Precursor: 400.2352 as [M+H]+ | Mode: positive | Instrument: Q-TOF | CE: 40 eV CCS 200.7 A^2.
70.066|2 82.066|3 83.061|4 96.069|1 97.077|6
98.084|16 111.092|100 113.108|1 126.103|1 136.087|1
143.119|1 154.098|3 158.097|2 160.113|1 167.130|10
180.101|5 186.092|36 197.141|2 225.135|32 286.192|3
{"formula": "C21H29N5O3", "fragments": "225.135 C10H17N4O2+; 186.092 C12H12NO+; 167.130 C8H15N4+; 111.092 C6H11N2+; 98.084 C5H10N2+", "smiles": "COCc1noc(CN2CCN(CC(=O)N3c4ccccc4CCC3C)CC2)n1"}
